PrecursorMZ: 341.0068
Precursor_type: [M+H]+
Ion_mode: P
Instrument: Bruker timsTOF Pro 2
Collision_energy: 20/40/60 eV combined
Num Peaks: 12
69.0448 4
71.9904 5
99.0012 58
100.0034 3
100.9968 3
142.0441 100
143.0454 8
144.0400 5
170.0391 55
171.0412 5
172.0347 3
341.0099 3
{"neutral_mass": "339.9993", "formula": "C12H13BrN4OS", "fragments": "170.0391 C6H8N3OS+, 142.0441 C5H8N3S+, 99.0012 C3H3N2S+, 69.0448 C3H5N2+", "smiles": "Cc1nnc(N(C)CC(=O)Nc2ccccc2Br)s1"}
